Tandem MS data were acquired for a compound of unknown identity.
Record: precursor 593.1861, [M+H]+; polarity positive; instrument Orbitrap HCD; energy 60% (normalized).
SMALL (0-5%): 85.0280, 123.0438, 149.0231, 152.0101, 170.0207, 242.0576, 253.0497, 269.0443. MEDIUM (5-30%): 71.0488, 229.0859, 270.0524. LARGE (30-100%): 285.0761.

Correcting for [M+H]+, the parent compound comes out at 593.1861 - 1.0073 = 592.1788 Da.
420 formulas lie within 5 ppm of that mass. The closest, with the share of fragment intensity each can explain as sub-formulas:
C25H27ClF6N6O2 0.0 ppm, 100%
C29H31ClF2N2O7 +0.1 ppm, 100%
C28H31F3N4O3S2 -0.2 ppm, 100%
C28H32O14 -0.6 ppm, 100%
Tie-break: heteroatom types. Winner C28H32O14 (-0.6 ppm, RDBE 13); runner-up C25H27ClF6N6O2 needs more element kinds.
So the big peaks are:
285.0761 C16H13O5+, loss of C12H20O9
270.0524 C15H10O5+, loss of C13H23O9
253.0497 C15H9O4+, loss of C13H24O10
152.0101 C7H4O4+, loss of C21H29O10
149.0231 C8H5O3+, loss of C20H28O11
85.0280 C4H5O2+, loss of C24H28O12
71.0488 C4H7O+, loss of C24H26O13
Which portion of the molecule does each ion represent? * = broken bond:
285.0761 *Oc1cc(O)c2c(=O)c(-c3ccc(OC)cc3)coc2c1
270.0524 *Oc1ccc(-c2coc3cc(O*)cc(O)c3c2=O)cc1
85.0280 *C(C)C(O)C(*)O
What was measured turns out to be C1(O)C(O)C(COC2OC(C)C(O)C(O)C2O)OC(Oc2cc(O)c3c(=O)c(-c4ccc(OC)cc4)coc3c2)C1O, i.e. C28H32O14.
Q: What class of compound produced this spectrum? Isoflavonoid O-glycosides
